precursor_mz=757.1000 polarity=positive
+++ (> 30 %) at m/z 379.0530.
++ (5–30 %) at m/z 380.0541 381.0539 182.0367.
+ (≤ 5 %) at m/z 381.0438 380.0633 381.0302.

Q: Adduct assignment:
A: [2M+H]+
Q: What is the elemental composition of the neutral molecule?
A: C15H14N4O4S2
Q: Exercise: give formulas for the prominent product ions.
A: 379.0530 C15H15N4O4S2+, 182.0367 C7H8N3OS+
Q: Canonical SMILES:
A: CS(=O)(=O)c1cccc(NC(=O)NCc2noc(-c3cccs3)n2)c1
Q: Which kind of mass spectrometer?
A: Bruker timsTOF Pro 2
Q: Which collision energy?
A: 20 eV
Q: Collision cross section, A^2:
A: 246.0
